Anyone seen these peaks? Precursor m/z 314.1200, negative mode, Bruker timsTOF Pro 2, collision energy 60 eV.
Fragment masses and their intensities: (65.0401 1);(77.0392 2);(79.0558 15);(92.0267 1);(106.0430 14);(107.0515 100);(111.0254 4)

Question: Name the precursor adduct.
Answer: [M-H]-
Question: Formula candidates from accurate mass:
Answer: C12H26ClNO4S (+0.5 ppm), C18H18FNO3 (+0.6 ppm), C9H21N3O9 (-1.6 ppm), C13H21F4NOS (-2.3 ppm), C15H19F2NO4 (-3.0 ppm); 43 CHNOPSFCl formulas within 10 ppm
Question: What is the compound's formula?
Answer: C18H18FNO3
Question: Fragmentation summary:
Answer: 111.0254 C6H4FO-; 106.0430 C7H6O-; 79.0558 C6H7-
Question: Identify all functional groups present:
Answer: amide, phenol, benzene ring, aryl fluoride
Question: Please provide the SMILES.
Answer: C1(NC(=O)Cc2cccc(O)c2)CCCOc2c(F)cccc21
